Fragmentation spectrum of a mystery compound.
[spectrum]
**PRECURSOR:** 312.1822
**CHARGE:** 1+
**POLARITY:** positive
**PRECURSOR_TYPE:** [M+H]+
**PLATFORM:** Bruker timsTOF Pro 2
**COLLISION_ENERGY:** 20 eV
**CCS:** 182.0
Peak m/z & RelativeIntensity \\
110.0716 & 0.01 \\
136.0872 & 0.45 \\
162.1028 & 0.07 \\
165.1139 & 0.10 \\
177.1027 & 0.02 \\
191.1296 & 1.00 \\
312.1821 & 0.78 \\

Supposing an [M+H]+ ion, M works out to 312.1822 - 1.0073 = 311.1749 Da.
formula_candidates=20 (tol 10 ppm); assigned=C17H21N5O; error=+1.0 ppm; rdbe=10
Taking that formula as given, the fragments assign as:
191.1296 C10H15N4+, loss of C7H7NO
165.1139 C8H13N4+, loss of C9H9NO
162.1028 C9H12N3+, loss of C8H10N2O
136.0872 C7H10N3+, loss of C10H12N2O
For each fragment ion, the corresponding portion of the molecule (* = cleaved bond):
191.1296 *CN1CCN(c2nccc(C)n2)CC1
165.1139 *c1ccnc(N2CCN(*)CC2)n1
162.1028 *CCN(CC*)c1nccc(C)n1
These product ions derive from Cc1ccnc(N2CCN(CC(=O)Nc3ccccc3)CC2)n1, molecular formula C17H21N5O.
